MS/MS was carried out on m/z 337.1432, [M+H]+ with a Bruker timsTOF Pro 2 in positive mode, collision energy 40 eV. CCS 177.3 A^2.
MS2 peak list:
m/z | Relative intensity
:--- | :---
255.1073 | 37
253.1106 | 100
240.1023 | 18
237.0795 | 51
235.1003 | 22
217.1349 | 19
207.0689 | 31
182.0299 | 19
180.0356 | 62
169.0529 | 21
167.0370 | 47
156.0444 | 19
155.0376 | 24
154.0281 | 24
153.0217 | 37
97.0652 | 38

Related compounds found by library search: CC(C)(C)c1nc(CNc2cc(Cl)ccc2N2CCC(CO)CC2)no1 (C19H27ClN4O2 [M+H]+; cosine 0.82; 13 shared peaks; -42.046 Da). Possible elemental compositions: C21H20O4 (-0.7 ppm), C9H20F4N6OS (+1.1 ppm), C16H21ClN4O2 (+1.8 ppm), C14H25FN2O2S2 (+5.3 ppm), C13H25ClN4O2S (-8.2 ppm); 63 CHNOPSFCl formulas within 10 ppm. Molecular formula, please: C16H21ClN4O2. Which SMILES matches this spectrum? Cc1nc(CNc2cc(Cl)ccc2N2CCC(CO)CC2)no1. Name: [1-(4-chloro-2-{[(5-methyl-1,2,4-oxadiazol-3-yl)methyl]amino}phenyl)piperidin-4-yl]methanol.
